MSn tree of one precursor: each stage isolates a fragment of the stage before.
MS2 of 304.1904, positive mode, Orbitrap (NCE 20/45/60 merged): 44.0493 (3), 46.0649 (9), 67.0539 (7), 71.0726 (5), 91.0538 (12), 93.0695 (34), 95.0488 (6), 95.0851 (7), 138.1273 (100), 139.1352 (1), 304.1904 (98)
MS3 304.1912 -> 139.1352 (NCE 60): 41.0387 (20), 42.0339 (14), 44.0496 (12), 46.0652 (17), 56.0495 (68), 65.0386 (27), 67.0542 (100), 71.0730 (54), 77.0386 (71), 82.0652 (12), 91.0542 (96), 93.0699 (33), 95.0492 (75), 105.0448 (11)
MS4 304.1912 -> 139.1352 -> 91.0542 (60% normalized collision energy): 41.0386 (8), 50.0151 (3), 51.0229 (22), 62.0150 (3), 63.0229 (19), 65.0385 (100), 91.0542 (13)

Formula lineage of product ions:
C18H26NO3+ -(C9H9O3)-> C9H17N+ -(C2H10N)-> C7H7+
Q: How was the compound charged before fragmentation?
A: [M]+
Q: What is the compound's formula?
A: C18H26NO3+
Q: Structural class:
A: Alkaloids and derivatives / Tropane alkaloids
Q: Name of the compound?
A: Methylatropine
Q: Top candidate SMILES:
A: C[N+]1(C)C2CCC1CC(OC(=O)C(CO)c1ccccc1)C2
